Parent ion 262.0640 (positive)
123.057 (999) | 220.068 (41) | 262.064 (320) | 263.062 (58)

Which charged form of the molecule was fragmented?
[M+H-CH3OH]+
Neutral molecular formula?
C13H15N3O3S
Which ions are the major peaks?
123.057 C6H7N2O+
Give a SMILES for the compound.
C(=O)(OC)c1sc(NC(=O)c2cc(C)n(C)n2)cc1C
Which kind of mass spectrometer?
Bruker timsTOF Pro 2
Which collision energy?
20 eV
Collision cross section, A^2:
155.4
